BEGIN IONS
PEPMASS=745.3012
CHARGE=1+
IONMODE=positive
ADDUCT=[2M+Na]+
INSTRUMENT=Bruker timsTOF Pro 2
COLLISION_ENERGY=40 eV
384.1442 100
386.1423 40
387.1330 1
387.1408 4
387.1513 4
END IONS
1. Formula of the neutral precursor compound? C19H24ClN3O2
2. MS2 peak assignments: 384.1442 C19H24ClN3NaO2+
